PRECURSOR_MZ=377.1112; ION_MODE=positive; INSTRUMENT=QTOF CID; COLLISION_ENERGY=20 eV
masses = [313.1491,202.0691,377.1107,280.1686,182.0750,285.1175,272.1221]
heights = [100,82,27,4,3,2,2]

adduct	[M+H]+
candidate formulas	C23H18FO2P (+2.9 ppm), C17H20N4O2S2 (+3.1 ppm), C12H18FN6O5P (-5.6 ppm), C10H23ClFN6O2PS (+6.9 ppm), C11H25ClN4O4S2 (+8.9 ppm); 142 CHNOPSFCl formulas within 10 ppm
formula	C17H20N4O2S2
precursor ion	C17H21N4O2S2+
fragments	202.0691 C12H12NS+
smiles	CCc1ccc(-c2nc(CS(=O)(=O)c3nnc(C)n3CC)cs2)cc1
name	4-ethyl-3-{[2-(4-ethylphenyl)-1,3-thiazol-4-yl]methanesulfonyl}-5-methyl-4H-1,2,4-triazole
